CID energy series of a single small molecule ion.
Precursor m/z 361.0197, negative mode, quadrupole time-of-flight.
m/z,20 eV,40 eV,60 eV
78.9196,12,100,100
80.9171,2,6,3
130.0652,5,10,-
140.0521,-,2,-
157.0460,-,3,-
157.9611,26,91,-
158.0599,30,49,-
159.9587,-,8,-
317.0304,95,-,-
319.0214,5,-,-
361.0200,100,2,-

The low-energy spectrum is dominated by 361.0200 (C16H14BrN2O3-), the high-energy spectrum by 78.9196 (Br-).
1. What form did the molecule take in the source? [M-H]-
2. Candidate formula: C16H15BrN2O3
3. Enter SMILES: Cn1cc(Br)cc1C(=O)N1Cc2ccccc2CC1C(=O)O
